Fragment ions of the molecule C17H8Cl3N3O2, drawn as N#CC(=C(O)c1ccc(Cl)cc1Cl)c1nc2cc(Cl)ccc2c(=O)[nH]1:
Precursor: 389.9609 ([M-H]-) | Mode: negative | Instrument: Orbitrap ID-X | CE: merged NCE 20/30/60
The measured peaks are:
  [65.014,11]
  [65.998,6] [C3NO-]
  [90.010,5]
  [200.002,3] [C10H3ClN3-]
  [226.006,4]
  [236.962,4]
  [243.991,11] [C11H3ClN3O2-]
  [261.982,14]
  [309.993,3] [C16H6Cl2N3-]
  [318.006,9] [C17H5ClN3O2-]
  [353.983,100] [C17H6Cl2N3O2-]
  [389.959,91] [C17H7Cl3N3O2-]
